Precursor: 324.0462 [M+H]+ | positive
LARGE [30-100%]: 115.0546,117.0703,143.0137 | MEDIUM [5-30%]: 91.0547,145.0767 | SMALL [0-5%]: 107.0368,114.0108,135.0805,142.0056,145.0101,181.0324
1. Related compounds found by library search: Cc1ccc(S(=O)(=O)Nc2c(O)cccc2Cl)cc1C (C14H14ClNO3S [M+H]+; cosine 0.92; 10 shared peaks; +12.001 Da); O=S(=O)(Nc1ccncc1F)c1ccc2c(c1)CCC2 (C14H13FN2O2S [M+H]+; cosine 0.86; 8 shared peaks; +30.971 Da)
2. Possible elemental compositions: C10H17ClF3NOS2 (-0.9 ppm), C15H14ClNO3S (+2.0 ppm), C13H10F5NOS (-4.3 ppm), C10H6FN7O5 (-7.8 ppm); 90 CHNOPSFCl formulas within 10 ppm
3. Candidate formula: C15H14ClNO3S
4. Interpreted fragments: 142.0056 C6H5ClNO+, 117.0703 C9H9+, 115.0546 C9H7+, 114.0108 C5H5ClN+, 107.0368 C6H5NO+, 91.0547 C7H7+
5. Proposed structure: Oc1cccc(Cl)c1NS(=O)(=O)c1ccc2c(c1)CCC2
6. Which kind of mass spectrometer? Bruker timsTOF Pro 2
7. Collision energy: 40 eV
8. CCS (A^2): 174.1
